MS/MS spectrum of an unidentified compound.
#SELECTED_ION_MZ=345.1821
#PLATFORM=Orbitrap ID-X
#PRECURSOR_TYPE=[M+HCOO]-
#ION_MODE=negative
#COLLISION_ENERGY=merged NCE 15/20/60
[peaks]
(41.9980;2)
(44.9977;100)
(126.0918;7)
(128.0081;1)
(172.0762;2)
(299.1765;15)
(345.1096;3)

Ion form [M+HCOO]-; neutral M computed as 345.1821 - 44.9982 = 300.1839.
Accurate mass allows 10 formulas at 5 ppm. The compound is C18H24N2O2 (+0.4 ppm, 8 rings plus double bonds).
Can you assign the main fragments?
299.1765 C18H23N2O2-, loss of formic acid from the adduct (CH2O2)
126.0918 C7H12NO-, loss of C12H13NO3
Fragment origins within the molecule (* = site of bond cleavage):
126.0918 *NC(=O)C1CCCCC1
Final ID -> Cc1ccc(N2CC(NC(=O)C3CCCCC3)CC2=O)cc1 | C18H24N2O2
Note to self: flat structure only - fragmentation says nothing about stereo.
